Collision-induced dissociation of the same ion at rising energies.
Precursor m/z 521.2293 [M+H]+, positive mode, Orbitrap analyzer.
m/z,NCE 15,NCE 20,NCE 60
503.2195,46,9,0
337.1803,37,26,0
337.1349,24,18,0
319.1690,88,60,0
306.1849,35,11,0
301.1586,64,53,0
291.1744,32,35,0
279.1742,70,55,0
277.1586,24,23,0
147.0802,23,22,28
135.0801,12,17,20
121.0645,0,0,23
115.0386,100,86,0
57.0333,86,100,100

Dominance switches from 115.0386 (C5H7O3+) to 57.0333 (C3H5O+) across the collision energy range.
formula	C28H37ClO7
smiles	CCC(=O)OCC(=O)C1(OC(=O)CC)C(C)CC2C3CCC4=CC(=O)C=CC4(C)C3(Cl)C(O)CC21C
name	Beclomethasone dipropionate
